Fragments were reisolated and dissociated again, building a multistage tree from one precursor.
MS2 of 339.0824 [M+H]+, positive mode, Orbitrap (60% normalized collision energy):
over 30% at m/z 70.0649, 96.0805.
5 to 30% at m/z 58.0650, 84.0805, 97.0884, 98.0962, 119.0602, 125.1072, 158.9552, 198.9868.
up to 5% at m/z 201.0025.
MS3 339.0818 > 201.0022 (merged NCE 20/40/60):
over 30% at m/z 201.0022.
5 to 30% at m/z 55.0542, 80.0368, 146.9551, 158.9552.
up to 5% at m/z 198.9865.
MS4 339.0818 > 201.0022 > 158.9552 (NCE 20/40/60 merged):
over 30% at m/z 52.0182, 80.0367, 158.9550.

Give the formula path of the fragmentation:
C14H20BrN4O+ -(C7H10N2O)-> C7H10BrN2+ -(C3H6)-> C4H4BrN2+
Q: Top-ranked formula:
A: C14H19BrN4O
Q: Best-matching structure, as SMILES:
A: O=C1C(N2CC(Cn3cc(Br)cn3)C2)CCN1C1CC1
